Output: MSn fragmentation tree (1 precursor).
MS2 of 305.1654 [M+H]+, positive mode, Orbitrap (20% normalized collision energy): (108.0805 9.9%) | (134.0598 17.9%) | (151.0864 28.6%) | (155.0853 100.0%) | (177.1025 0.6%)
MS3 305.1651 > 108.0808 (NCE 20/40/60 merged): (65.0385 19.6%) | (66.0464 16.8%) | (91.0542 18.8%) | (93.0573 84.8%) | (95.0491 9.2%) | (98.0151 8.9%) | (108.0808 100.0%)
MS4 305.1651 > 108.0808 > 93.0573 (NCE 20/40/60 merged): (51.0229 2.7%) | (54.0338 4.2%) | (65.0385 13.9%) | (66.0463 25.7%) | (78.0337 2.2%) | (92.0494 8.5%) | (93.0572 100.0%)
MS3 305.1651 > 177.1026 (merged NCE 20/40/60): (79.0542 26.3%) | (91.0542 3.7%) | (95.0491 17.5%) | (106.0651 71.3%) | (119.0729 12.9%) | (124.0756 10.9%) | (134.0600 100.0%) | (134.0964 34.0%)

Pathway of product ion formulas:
C20H21N2O+ -(C13H11NO)-> C7H10N+ -(CH3)-> C6H7N+
C20H21N2O+ -(C10H8)-> C10H13N2O+
Q: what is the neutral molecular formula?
C20H20N2O
Which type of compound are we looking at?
Benzenoids > Naphthalenes
Deduced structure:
Cc1ccc(N)cc1C(=O)NC(C)c1cccc2ccccc12
